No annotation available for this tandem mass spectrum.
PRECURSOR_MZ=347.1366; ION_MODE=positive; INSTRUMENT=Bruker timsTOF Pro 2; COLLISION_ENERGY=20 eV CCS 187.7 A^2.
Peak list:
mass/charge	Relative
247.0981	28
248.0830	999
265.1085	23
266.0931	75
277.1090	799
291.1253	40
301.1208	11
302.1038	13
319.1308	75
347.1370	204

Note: [M+H]+ assumed; M = 347.1366 - 1.0073 = 346.1293 Da.
Formula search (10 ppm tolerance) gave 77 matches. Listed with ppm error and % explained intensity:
C19H17F3N2O +0.1 ppm, 100%
C17H14N8O +0.8 ppm, 100%
C9H15F5N8O +1.2 ppm, 100%
Parsimony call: C17H14N8O (+0.8 ppm, RDBE 15) beats C19H17F3N2O, which covers the fragments equally but needs more heteroatom kinds.
MS2 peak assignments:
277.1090 C16H13N4O+, loss of CH2N4
248.0830 C15H10N3O+, loss of C2H5N5
Hence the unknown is O=C(NCc1nnn[nH]1)c1nc(-c2ccccc2)n(-c2ccccc2)n1, corresponding to C17H14N8O.
